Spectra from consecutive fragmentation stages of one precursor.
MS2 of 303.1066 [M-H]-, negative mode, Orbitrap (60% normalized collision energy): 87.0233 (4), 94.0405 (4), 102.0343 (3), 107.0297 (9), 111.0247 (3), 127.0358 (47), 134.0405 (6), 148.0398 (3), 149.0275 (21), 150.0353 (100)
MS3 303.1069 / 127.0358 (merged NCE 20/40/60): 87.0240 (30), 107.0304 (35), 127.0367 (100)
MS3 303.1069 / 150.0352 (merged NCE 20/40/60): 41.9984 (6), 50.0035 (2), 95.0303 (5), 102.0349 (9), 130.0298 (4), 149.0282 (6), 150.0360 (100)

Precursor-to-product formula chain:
C15H13F2N4O-, minus C8H8N4O gives C7H5F2-
Formula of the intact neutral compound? C15H14F2N4O. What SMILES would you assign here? O=C(Cc1ccc(F)cc1F)NC1CN(c2cnccn2)C1.
